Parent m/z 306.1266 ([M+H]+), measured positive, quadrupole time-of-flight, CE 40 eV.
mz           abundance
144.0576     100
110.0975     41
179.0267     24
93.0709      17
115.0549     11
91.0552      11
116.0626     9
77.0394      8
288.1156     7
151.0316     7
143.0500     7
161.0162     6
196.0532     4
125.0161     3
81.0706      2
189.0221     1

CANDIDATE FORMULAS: C12H17F2N3O4 (+2.0 ppm), C17H20ClNO2 (+3.5 ppm), C8H19N9S2 (-3.8 ppm), C12H21Cl2N5 (+6.3 ppm), C13H18F3N3S (+6.5 ppm); 41 CHNOPSFCl formulas within 10 ppm
FORMULA: C17H20ClNO2
DIAGNOSTIC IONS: 91.0552 = benzyl/tropylium; 77.0394 = phenyl
GROUPS: amide, alcohol, benzene ring, pyrrolidine, aryl chloride
SMILES: O=C(C1CC1c1cccc(Cl)c1)N1CCC2CCC(O)C21
